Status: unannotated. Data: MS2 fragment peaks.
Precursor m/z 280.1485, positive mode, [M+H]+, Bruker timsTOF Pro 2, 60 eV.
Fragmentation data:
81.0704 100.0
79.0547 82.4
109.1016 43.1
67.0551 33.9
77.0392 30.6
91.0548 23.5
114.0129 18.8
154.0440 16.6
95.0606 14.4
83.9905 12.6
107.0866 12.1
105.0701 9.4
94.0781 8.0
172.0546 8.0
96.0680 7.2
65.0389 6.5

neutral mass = 279.1405
precursor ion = C14H22N3OS+
fragments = 109.1016 C8H13+; 81.0704 C6H9+; 79.0547 C6H7+
formula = C14H21N3OS
groups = alcohol; thioether
smiles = OCc1nnc(SCC23CCC(CC2)C3)n1C1CC1
